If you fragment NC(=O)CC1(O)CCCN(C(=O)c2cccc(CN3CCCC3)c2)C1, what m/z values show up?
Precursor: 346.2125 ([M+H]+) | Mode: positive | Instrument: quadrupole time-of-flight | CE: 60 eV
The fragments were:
5-30%: 77.040 96.082 106.066 135.044 158.060
>30%: 91.055 119.050 134.061
CCS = 179.0
